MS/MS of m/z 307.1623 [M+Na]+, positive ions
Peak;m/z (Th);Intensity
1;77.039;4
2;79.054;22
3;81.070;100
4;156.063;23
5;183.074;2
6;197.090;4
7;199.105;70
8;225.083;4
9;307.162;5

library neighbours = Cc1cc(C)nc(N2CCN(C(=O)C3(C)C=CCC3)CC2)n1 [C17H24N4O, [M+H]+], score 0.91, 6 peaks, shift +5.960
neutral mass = 284.1736
formula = C14H24N2O4
name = 3-[(carbamoylmethyl)(2-methylpropyl)carbamoyl]cyclohexane-1-carboxylic acid
smiles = CC(C)CN(CC(N)=O)C(=O)C1CCCC(C(=O)O)C1
instrument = Bruker timsTOF Pro 2
collision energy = 40 eV
ccs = 170.6
